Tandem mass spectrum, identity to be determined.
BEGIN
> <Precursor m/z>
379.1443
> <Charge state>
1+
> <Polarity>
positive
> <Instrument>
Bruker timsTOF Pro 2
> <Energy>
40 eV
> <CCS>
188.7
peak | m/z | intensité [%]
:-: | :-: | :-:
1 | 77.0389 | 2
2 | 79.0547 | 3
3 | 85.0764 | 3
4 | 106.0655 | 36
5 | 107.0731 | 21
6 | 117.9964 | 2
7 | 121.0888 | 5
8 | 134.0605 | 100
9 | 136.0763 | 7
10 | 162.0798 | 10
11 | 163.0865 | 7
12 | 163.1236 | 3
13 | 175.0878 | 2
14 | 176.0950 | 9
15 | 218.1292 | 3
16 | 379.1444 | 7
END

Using [M+H]+, the arithmetic 379.1443 - 1.0073 gives 378.1370 Da for M.
Accurate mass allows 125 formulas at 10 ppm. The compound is C17H22N4O4S (+2.2 ppm, 9 rings plus double bonds).
Consistent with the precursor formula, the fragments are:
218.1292 C12H16N3O+, loss of C5H7NO3S
176.0950 C10H12N2O+, loss of C7H11N2O3S
163.0865 C9H11N2O+, loss of C8H12N2O3S
162.0798 C9H10N2O+, loss of C8H13N2O3S
136.0763 C8H10NO+, loss of C9H13N3O3S
134.0605 C8H8NO+, loss of C9H15N3O3S
107.0731 C7H9N+, loss of C10H14N3O4S
106.0655 C7H8N+, loss of C10H15N3O4S
85.0764 C4H9N2+, loss of C13H14N2O4S
Substructure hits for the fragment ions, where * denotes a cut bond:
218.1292 *N1CCN(C(=O)c2ccc(C)nc2C)CC1
136.0763 *C(=O)c1ccc(C)nc1C
134.0605 *C(=O)c1ccc(C)nc1C
107.0731 *c1ccc(C)nc1C
Our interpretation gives 1-[(3,5-dimethyl-1,2-oxazol-4-yl)sulfonyl]-4-(2,6-dimethylpyridine-3-carbonyl)piperazine (C17H22N4O4S): Cc1ccc(C(=O)N2CCN(S(=O)(=O)c3c(C)noc3C)CC2)c(C)n1
